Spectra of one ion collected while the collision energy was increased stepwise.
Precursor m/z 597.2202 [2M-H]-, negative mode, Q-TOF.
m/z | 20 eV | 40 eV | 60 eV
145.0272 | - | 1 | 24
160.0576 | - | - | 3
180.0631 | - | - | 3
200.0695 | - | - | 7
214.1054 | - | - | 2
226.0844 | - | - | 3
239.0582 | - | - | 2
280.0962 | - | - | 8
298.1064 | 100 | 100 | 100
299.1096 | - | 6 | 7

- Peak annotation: 298.1064 C15H15F3NO2-, 145.0272 C7H4F3-
- Elemental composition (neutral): C15H16F3NO2
- Suggested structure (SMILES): c1(C(F)(F)F)cccc(CN2C3CCC2C(C(=O)O)C3)c1
